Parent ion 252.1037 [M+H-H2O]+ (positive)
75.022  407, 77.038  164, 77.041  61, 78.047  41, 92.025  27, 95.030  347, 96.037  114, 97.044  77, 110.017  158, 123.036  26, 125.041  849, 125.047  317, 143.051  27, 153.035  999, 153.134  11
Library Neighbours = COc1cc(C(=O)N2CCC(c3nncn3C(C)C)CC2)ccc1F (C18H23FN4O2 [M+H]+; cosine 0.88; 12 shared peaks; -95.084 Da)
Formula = C13H16FNO4
Fragments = 153.035 C8H6FO2+; 125.041 C7H6FO+; 75.022 C6H3+
Groups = carboxylic acid; amide; methoxy; benzene ring; aryl fluoride
Smiles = Fc1ccc(C(=O)NCC(C)(C)C(=O)O)cc1OC
Instrument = Bruker timsTOF Pro 2
Collision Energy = 40 eV
Ccs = 162.4
